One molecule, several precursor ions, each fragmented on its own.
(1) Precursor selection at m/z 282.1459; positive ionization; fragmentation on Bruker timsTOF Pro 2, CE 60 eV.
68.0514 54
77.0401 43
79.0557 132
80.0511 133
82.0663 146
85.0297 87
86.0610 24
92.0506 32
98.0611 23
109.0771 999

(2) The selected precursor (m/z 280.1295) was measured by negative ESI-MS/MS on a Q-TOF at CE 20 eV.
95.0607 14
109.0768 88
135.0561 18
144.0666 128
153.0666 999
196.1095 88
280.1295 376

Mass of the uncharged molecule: 281.1386 from 282.1459 as [M+H]+; 281.1368 from 280.1295 as [M-H]-.
1. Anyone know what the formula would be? C13H19N3O4
2. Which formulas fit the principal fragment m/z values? from the [M-H]- precursor, 196.1095 C9H14N3O2-, 144.0666 C6H10NO3-, 109.0768 C6H9N2-
3. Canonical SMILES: Cc1cc(C)n(CC(=O)N2CCOC(CC(=O)O)C2)n1
4. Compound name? 2-{4-[2-(3,5-dimethyl-1H-pyrazol-1-yl)acetyl]morpholin-2-yl}acetic acid
